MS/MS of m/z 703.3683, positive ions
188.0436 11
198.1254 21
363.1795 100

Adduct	[2M+Na]+
Neutral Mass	340.1899
Formula	C19H24N4O2
Fragments	363.1795 C19H24N4NaO2+; 198.1254 C12H17NNa+; 188.0436 C7H7N3NaO2+
Smiles	COCc1cc(NC(=O)N2CCCC2CCc2ccccc2)ncn1
Name	N-[6-(methoxymethyl)pyrimidin-4-yl]-2-(2-phenylethyl)pyrrolidine-1-carboxamide
Instrument	Bruker timsTOF Pro 2
Collision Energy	60 eV
Ccs	266.3
